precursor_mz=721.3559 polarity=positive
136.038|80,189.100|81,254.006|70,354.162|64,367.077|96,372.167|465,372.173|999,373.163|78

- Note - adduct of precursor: [2M+Na]+
- Write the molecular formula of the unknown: C18H27N3O2S
- Predicted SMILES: C(=O)(NC(C)c1nc2c(s1)CCCC2)C1CCCCN1C(=O)CC
- Instrument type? Bruker timsTOF Pro 2
- Which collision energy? 60 eV
- CCS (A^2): 263.3
